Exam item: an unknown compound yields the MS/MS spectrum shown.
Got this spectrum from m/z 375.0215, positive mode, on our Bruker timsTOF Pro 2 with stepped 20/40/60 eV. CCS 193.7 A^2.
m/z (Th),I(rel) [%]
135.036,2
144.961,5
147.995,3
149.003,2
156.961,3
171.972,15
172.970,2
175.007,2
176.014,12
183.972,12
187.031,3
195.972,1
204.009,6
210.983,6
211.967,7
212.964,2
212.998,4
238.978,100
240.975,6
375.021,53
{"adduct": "[M+H]+", "formula": "C17H9Cl2FN4O", "smiles": "N#Cc1cc(F)ccc1NC(=O)c1cnn(-c2ccc(Cl)cc2Cl)c1"}
